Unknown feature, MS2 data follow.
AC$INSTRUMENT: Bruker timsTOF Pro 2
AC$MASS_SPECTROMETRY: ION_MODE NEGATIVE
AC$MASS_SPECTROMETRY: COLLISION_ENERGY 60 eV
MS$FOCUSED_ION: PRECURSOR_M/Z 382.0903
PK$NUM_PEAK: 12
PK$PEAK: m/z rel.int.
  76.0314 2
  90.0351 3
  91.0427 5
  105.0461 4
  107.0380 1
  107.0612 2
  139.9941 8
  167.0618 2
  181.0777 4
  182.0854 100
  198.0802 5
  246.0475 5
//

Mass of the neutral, [M-H]- basis: 382.0903 + 1.0073 = 383.0976 Da
Formula: C16H21N3O4S2, +0.6 ppm, RDBE 8 (one of 143 candidates at 10 ppm).
Breaking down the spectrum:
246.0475 C12H10N2O2S-, loss of C4H10NO2S
105.0461 C6H5N2-, loss of C10H15NO4S2
91.0427 C6H5N-, loss of C10H15N2O4S2
90.0351 C6H4N-, loss of C10H16N2O4S2
Identified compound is N1,N1-diethyl-N4-(3-methylpyridin-2-yl)benzene-1,4-disulfonamide; C16H21N3O4S2; O=S(=O)(Nc1ncccc1C)c1ccc(S(=O)(=O)N(CC)CC)cc1
